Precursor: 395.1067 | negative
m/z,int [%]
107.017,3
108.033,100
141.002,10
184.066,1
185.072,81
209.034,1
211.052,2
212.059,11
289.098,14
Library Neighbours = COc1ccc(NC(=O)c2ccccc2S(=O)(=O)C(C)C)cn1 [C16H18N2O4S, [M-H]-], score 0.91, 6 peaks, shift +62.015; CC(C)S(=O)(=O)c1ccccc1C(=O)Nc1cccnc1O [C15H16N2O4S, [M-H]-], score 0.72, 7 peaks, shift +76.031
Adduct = [M-H]-
Formula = C21H20N2O4S
Fragments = 289.098 C18H13N2O2-; 212.059 C12H8N2O2-; 185.072 C11H9N2O-; 141.002 C6H5O2S-; 108.033 C5H4N2O-
Name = N-(5-phenoxypyridin-2-yl)-2-(propane-2-sulfonyl)benzamide
Smiles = CC(C)S(=O)(=O)c1ccccc1C(=O)Nc1ccc(Oc2ccccc2)cn1
Instrument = Bruker timsTOF Pro 2
Collision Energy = 40 eV
Ccs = 197.9
